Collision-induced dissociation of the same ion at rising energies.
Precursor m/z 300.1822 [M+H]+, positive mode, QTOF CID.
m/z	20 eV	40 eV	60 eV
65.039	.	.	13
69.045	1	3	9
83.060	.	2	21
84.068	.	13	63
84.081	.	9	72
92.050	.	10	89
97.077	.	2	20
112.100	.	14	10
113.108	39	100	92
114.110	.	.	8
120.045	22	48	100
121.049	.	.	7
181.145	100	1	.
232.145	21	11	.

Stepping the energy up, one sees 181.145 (C9H17N4+) lose its lead to 120.045 (C7H6NO+).
1. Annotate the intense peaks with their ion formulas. 232.145 C13H18N3O+; 181.145 C9H17N4+; 120.045 C7H6NO+; 113.108 C6H13N2+; 112.100 C6H12N2+; 97.077 C5H9N2+; 92.050 C6H6N+; 84.081 C5H10N+
2. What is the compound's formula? C16H21N5O
3. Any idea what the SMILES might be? C1C(c2ncc[nH]2)N(CC)CCN1C(=O)Cc1ccncc1
